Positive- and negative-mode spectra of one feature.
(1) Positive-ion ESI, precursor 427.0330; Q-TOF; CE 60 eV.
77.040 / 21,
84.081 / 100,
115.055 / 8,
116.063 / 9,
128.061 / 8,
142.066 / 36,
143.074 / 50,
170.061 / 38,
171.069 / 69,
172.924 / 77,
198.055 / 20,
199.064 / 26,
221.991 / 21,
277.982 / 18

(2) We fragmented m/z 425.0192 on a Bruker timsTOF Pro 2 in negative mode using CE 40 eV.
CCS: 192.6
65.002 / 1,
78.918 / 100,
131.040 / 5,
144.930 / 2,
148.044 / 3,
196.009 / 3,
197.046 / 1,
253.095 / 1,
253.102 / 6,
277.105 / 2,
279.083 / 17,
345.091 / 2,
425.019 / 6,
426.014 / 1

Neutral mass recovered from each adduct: 426.0257 from 427.0330 as [M+H]+; 426.0265 from 425.0192 as [M-H]-.
Q: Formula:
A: C17H19BrN2O4S
Q: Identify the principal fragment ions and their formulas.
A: from the [M-H]- precursor, 279.083 C13H15N2O3S-, 253.102 C12H17N2O2S-, 131.040 C5H9NOS-, 78.918 Br-
Q: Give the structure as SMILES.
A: Cc1ccc(S(=O)(=O)N2CCCCC2)cc1NC(=O)c1ccc(Br)o1
